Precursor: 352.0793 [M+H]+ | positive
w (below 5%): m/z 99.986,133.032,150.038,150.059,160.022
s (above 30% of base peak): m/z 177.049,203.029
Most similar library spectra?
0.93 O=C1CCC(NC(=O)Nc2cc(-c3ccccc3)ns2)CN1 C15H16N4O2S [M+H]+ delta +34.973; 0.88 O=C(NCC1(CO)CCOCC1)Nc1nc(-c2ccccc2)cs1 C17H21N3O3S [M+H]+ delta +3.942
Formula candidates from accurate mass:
C10H12F3N7O2S (-1.4 ppm), C15H17N3O3S2 (+2.5 ppm), C20H11F2NO3 (+3.8 ppm), C11H17ClF3NO6 (+6.8 ppm); 108 CHNOPSFCl formulas within 10 ppm
Molecular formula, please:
C15H17N3O3S2
Best-matching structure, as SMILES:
CS(=O)(=O)C1(CNC(=O)Nc2cc(-c3ccccc3)ns2)CC1
Instrument:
Bruker timsTOF Pro 2
Which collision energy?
40 eV
Collision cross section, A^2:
181.3
